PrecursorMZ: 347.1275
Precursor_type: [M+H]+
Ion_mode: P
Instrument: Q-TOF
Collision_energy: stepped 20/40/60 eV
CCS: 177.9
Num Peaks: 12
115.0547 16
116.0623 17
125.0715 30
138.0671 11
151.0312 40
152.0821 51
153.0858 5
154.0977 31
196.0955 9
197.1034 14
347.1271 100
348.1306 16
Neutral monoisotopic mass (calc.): 346.1197
Determine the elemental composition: C17H19ClN4O2
Which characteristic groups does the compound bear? phenol; urea; benzene ring; pyrazole; aryl chloride
In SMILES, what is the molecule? Cn1nc(O)c2c1CN(C(=O)NC1CCc3cc(Cl)ccc31)CC2
